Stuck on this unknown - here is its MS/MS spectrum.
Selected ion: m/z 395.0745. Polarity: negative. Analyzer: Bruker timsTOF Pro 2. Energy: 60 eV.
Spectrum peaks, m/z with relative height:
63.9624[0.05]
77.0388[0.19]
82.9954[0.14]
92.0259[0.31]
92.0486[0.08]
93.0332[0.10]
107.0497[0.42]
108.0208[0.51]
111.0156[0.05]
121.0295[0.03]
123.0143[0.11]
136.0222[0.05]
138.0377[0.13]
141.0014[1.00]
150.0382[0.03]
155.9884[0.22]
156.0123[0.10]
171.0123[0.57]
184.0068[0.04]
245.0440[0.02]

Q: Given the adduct [M-H]-, what is the neutral mass? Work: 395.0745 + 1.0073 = 396.0818 Da.
The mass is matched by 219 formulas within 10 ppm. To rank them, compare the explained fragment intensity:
C15H14F2N6O3S +0.4 ppm, 100%
C16H18FN4O3PS -0.9 ppm, 100%
C17H20N2O5S2 +1.0 ppm, 100%
C14H21FN2O6S2 -1.8 ppm, 99%
Fragment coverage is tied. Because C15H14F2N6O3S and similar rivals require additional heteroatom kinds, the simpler C17H20N2O5S2 is chosen (+1.0 ppm; RDBE 9).
Interpreting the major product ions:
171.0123 C7H7O3S-, loss of C10H12N2O2S
155.9884 C6H4O3S-, loss of C11H15N2O2S
141.0014 C6H5O2S-, loss of C11H14N2O3S
138.0377 C7H8NS-, loss of C10H11NO5S
107.0497 C7H7O-, loss of C10H12N2O4S2
93.0332 C6H5O-, loss of C11H14N2O4S2
92.0259 C6H4O-, loss of C11H15N2O4S2
82.9954 C4H3S-, loss of C13H16N2O5S
77.0388 C6H5-, loss of C11H14N2O5S2
Substructure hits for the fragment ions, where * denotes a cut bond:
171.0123 *S(=O)(=O)c1ccc(OC)cc1
155.9884 *Oc1ccc(S(*)(=O)=O)cc1
141.0014 *Cc1csc(C(=O)O)c1
107.0497 *c1ccc(OC)cc1
Pretty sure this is C1CN(Cc2csc(C(=O)O)c2)CCN1S(=O)(=O)c1ccc(OC)cc1 - formula checks out as C17H20N2O5S2.
